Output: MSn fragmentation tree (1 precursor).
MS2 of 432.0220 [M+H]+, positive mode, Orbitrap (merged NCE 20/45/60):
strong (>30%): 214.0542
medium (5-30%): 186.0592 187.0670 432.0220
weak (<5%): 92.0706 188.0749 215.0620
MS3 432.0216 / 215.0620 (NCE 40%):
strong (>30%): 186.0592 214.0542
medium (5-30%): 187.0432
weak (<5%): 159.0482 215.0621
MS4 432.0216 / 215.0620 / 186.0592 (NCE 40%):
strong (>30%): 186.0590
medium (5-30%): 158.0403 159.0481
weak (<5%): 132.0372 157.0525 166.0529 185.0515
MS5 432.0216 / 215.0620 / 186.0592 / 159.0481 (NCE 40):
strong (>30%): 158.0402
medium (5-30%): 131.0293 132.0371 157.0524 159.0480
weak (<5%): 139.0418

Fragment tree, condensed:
C15H16FIN3O3+, minus C3H8INO2 gives C12H8FN2O+, minus CHO gives C11H7FN2+, minus CHN gives C10H6FN+
{"formula": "C15H15FIN3O3", "smiles": "Ic1ccc(Nc2cnccc2C(=O)NCC(O)CO)c(F)c1", "name": "Pimasertib"}
